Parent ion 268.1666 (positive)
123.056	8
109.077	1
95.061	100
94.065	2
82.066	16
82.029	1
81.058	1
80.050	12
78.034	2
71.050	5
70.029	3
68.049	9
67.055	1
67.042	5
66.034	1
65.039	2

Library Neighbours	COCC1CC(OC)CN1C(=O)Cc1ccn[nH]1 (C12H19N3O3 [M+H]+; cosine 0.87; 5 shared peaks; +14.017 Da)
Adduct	[M+H]+
Formula	C13H21N3O3
Smiles	COCC1CC(OC)CN1C(=O)Cc1ccnn1C
Instrument	Bruker timsTOF Pro 2
Collision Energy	60 eV
Ccs	163.7
